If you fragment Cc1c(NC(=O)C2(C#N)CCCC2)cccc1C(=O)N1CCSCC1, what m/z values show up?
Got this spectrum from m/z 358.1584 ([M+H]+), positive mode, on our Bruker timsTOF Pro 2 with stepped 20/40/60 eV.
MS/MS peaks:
67.0545   2 <C5H7+>
107.0494   2 <C7H7O+>
134.0608   7 <C8H8NO+>
158.0948   2 <C11H12N+>
160.0399   4 <C9H6NO2+>
172.0768   4 <C11H10NO+>
185.0750   3
199.1232   2 <C13H15N2+>
200.1079   27 <C13H14NO+>
227.1187   11 <C14H15N2O+>
255.1137   100 <C15H15N2O2+>
358.1590   15 <C19H24N3O2S+>
CCS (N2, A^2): 184.8
